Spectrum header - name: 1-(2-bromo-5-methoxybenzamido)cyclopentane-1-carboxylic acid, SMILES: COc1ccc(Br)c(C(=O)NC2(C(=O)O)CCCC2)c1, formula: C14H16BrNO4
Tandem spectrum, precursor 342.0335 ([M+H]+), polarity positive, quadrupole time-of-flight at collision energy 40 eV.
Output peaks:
[
212.955 : 100 C8H6BrO2+
184.960 : 37 C7H6BrO+
169.937 : 12 C6H3BrO+
156.965 : 2 C6H6Br+
154.950 : 11 C6H4Br+
78.047 : 6 C6H6+
]
Ion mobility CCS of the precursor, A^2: 164.3
